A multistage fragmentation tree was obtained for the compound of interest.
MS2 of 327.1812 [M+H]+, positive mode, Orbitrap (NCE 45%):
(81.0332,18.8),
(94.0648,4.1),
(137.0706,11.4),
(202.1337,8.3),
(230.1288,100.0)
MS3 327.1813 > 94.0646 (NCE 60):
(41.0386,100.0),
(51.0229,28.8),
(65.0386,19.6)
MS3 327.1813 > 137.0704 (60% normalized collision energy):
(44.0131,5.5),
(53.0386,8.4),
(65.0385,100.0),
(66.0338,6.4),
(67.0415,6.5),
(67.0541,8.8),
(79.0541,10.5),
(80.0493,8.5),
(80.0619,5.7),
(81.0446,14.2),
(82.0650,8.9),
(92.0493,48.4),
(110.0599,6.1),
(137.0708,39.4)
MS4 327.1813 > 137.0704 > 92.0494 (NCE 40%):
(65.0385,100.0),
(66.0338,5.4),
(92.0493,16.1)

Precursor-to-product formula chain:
C18H23N4O2+ -(C12H15N3O2)-> C6H8N+
C18H23N4O2+ -(C11H14N2O)-> C7H9N2O+ -(CH3NO)-> C6H6N+
{"formula": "C18H22N4O2", "smiles": "O=C(NCc1ccco1)C1CCCN(c2cc3c(nn2)CCC3)C1"}
